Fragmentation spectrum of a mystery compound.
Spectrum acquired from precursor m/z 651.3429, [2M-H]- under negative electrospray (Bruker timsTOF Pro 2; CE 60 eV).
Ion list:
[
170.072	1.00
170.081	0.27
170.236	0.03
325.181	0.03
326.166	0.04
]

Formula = C18H22N4O2
Groups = urea; benzene ring; pyrimidine
Smiles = CC(NC(=O)Nc1cnc(-c2ccccc2)nc1)C1CCOCC1
